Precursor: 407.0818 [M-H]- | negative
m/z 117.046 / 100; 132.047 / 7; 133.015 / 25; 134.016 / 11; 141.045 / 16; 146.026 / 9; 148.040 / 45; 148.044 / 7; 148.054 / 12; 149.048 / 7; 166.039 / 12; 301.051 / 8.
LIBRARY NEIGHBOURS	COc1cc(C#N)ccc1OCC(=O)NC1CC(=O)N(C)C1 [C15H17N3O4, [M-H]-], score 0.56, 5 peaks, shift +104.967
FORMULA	C20H16N4O4S
FRAGMENTS	117.046 C7H5N2-
SMILES	COc1cccc(-c2nc(C(=O)Nc3cccc(-c4nnco4)c3)cs2)c1OC
INSTRUMENT	Bruker timsTOF Pro 2
COLLISION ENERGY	60 eV
CCS	206.7
